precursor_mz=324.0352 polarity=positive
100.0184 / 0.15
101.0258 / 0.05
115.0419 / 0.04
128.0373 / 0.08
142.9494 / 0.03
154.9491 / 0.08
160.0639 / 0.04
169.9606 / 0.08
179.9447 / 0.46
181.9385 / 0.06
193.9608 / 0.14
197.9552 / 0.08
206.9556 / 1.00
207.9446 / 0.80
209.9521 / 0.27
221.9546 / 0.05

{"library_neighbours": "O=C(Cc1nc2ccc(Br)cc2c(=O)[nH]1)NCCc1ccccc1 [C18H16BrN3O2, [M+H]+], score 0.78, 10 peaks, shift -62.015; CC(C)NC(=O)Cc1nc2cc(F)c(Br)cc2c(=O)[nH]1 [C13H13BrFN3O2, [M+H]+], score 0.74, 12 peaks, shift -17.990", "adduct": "[M+H]+", "formula": "C13H14BrN3O2", "precursor_ion": "C13H15BrN3O2+", "rdbe": "8", "smiles": "CC(C)NC(=O)Cc1nc2cc(Br)ccc2c(=O)[nH]1", "instrument": "Bruker timsTOF Pro 2", "collision_energy": "60 eV", "ccs": "167.7"}
